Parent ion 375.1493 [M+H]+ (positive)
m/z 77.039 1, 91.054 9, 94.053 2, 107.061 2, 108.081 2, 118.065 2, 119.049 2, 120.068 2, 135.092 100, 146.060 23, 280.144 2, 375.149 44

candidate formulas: C18H22N4O3S (+2.0 ppm), C14H30O7S2 (-3.4 ppm), C16H19FN8S (-4.6 ppm), C11H16F6N8 (+4.8 ppm), C12H27ClN4O5S (+7.9 ppm); 102 CHNOPSFCl formulas within 10 ppm
formula: C18H22N4O3S
fragments: 146.060 C9H8NO+; 135.092 C8H11N2+; 91.054 C7H7+
diagnostic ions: 91.054 = benzyl/tropylium
smiles: COc1ccc(CN(Cc2cn3c(n2)CCCC3)S(C)(=O)=O)cc1C#N
name: N-[(3-cyano-4-methoxyphenyl)methyl]-N-({5H,6H,7H,8H-imidazo[1,2-a]pyridin-2-yl}methyl)methanesulfonamide
instrument: Bruker timsTOF Pro 2
collision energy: stepped 20/40/60 eV
ccs: 179.8
